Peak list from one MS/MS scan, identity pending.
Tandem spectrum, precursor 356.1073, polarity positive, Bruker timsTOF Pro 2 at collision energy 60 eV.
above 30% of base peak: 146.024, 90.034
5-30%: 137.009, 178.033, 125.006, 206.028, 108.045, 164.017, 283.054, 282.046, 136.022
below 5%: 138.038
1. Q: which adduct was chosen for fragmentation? [M+H]+
2. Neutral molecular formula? C18H17N3O3S
3. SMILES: CNC(=O)c1ccccc1NC(=O)c1sc(-c2ccc(C)o2)nc1C
